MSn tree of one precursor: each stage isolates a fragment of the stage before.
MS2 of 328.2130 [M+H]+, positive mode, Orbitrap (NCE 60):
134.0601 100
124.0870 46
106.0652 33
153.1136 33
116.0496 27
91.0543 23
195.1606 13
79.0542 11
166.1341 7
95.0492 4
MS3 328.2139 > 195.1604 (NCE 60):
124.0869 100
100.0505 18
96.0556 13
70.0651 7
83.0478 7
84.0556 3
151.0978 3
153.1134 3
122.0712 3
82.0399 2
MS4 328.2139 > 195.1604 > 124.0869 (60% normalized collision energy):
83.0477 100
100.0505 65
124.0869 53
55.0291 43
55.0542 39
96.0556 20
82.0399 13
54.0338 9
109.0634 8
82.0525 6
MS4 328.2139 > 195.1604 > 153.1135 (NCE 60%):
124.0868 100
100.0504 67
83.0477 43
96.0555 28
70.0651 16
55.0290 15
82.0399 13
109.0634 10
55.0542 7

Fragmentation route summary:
C18H26N5O+ -(C8H7NO)-> C10H19N4+ -(C4H9N)-> C6H10N3+
C18H26N5O+ -(C8H7NO)-> C10H19N4+ -(C3H6)-> C7H13N4+
Q: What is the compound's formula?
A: C18H25N5O
Q: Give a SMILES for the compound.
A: CNc1ccccc1C(=O)N1CCCC(c2nncn2C(C)C)C1
